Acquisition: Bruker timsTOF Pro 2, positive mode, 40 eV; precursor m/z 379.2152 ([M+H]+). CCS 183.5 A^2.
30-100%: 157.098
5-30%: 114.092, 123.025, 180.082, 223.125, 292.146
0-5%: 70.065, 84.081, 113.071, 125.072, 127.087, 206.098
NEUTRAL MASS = 378.2067
FORMULA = C19H27FN4O3
RDBE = 8
GROUPS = amide, tertiary amine, urea, benzene ring, morpholine, aryl fluoride
SMILES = N(CCN1CCOCC1)C(=O)N1CCCN(C(=O)c2ccc(F)cc2)CC1
